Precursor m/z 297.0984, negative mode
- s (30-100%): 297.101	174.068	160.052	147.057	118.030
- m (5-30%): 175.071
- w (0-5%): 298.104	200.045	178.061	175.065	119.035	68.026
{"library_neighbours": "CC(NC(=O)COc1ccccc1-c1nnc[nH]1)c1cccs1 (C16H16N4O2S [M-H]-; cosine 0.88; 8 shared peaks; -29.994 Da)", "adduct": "[M-H]-", "formula": "C15H14N4O3", "precursor_ion": "C15H13N4O3-", "fragments": "174.068 C9H8N3O-; 160.052 C8H6N3O-; 118.030 C7H4NO-; 68.026 C2H2N3-", "groups": "amide; benzene ring; furan", "smiles": "O=C(COc1ccccc1-c1nnc[nH]1)NCc1ccco1", "name": "N-[(furan-2-yl)methyl]-2-[2-(4H-1,2,4-triazol-3-yl)phenoxy]acetamide", "instrument": "Bruker timsTOF Pro 2", "collision_energy": "20 eV", "ccs": "173.1"}
